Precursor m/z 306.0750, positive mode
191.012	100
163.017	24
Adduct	[M+H]+
Formula	C13H11F4NO3
Smiles	O=C(O)C1CCCN1C(=O)c1cc(F)cc(C(F)(F)F)c1
Instrument	Bruker timsTOF Pro 2
Collision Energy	40 eV
Ccs	162.5
